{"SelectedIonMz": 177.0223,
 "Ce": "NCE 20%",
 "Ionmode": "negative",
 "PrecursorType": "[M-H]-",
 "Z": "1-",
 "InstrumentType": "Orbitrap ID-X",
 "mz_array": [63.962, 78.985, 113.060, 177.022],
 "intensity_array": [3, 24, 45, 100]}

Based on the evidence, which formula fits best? C6H10O4S
Substructure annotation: carboxylic acid; sulfone
Best-matching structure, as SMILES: O=C(O)C1CCS(=O)(=O)CC1
